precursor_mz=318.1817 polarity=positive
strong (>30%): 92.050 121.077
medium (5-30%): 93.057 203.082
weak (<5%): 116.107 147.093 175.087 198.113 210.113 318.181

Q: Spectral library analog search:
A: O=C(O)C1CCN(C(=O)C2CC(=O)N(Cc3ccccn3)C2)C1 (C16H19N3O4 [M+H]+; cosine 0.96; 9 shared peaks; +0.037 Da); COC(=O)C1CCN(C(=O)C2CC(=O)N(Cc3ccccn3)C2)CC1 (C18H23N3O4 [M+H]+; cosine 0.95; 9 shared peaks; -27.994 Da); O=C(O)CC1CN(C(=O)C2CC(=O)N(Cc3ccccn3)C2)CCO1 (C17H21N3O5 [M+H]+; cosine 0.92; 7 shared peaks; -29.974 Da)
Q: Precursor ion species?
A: [M+H]+
Q: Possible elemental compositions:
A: C10H23N9OS (-0.6 ppm), C17H23N3O3 (+1.5 ppm), C15H25F2N3S (+2.2 ppm); 23 CHNOPSFCl formulas within 10 ppm
Q: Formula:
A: C17H23N3O3
Q: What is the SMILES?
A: CCC1CN(C(=O)C2CC(=O)N(Cc3ccccn3)C2)CCO1
Q: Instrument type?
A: Bruker timsTOF Pro 2
Q: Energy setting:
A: 40 eV
Q: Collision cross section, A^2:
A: 175.9
